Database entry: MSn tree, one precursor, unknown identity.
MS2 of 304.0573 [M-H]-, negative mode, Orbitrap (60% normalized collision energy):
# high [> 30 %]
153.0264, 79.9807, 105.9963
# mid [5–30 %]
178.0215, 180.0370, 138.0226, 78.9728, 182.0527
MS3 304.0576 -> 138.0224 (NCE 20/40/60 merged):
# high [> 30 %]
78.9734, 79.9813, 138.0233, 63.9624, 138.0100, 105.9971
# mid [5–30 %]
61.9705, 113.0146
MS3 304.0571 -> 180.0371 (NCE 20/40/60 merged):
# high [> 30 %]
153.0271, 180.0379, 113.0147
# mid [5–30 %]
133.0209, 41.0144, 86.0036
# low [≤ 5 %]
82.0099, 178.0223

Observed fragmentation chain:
C11H12F2N3O3S- -(C3H8O3S)-> C8H4F2N3-
Formula: C11H13F2N3O3S
Smiles: COCCS(=O)(=O)NCc1nc2c(F)c(F)ccc2[nH]1
